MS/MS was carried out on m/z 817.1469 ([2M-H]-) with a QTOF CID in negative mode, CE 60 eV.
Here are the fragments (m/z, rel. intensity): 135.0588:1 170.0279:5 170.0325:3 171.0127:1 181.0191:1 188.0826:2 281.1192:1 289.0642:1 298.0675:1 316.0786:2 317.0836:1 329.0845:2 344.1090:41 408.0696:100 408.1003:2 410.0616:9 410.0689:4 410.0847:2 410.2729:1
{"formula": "C17H19N3O5S2", "fragments": "408.0696 C17H18N3O5S2-; 170.0279 C7H8NO2S-", "smiles": "CS(=O)(=O)c1ccc(S(=O)(=O)NC2CCN(C(=O)c3ccccn3)C2)cc1"}
